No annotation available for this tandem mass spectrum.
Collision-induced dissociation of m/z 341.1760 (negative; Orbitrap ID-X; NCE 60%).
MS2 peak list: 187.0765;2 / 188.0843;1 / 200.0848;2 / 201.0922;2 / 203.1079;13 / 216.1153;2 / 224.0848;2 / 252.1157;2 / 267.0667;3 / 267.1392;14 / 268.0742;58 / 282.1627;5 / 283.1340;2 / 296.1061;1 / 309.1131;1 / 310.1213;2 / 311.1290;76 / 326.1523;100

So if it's [M-H]-, the molecule itself is 341.1760 + 1.0073 = 342.1833 Da.
Of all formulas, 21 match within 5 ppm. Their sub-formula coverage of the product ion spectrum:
C12H28FN4O4P +0.2 ppm, 78%
C21H26O4 +0.5 ppm, 99%
C9H27ClN10S +1.0 ppm, 85%
C19H28F2OS +1.1 ppm, 84%
C13H30N2O6S +2.4 ppm, 89%
Alternative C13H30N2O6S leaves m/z 216.1153 unexplained; C21H26O4 annotates it as C14H16O2-.
Chosen: C21H26O4. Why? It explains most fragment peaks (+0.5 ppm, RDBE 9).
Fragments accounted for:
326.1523 C20H22O4-, loss of a methyl radical (CH3)
311.1290 C19H19O4-, loss of C2H6
268.0742 C16H12O4-, loss of C5H13
267.1392 C18H19O2-, loss of C3H6O2 (methyl acetate or propionic acid)
203.1079 C13H15O2-, loss of C8H10O2
State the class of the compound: Lipids and lipid-like molecules > Steroids and steroid derivatives
Source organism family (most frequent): Celastraceae
Spectrum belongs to Neotriptophenolide (C21H26O4); structure given as CC12CCC3=C(COC3=O)C1CCc1c(OC)c(C(C)C)cc(O)c12.
